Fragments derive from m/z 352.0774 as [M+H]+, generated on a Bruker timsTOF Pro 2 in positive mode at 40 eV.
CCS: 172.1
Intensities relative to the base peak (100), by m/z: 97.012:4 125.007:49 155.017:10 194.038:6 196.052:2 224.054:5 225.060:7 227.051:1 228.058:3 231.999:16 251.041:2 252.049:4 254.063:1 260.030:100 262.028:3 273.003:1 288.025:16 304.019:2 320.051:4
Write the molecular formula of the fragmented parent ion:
C17H19ClNO3S+
Seeing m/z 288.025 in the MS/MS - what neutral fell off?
C2H8O2
Formula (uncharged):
C17H18ClNO3S
Inferred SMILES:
C1CCN(C(=O)c2sccc2COC)c2c(OC)ccc(Cl)c21
